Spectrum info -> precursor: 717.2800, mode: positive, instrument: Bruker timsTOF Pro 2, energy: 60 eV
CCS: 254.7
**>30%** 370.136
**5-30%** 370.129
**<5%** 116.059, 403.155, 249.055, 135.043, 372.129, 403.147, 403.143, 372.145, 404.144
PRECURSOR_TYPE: [2M+Na]+
What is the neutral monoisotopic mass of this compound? 347.1445
Can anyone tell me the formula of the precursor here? C36H38F4N6NaO4+
Molecular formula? C18H19F2N3O2
In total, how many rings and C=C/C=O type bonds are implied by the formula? 10
Proposed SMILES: CCN(C(=O)CNc1cc(F)c(F)cc1NC(C)=O)c1ccccc1
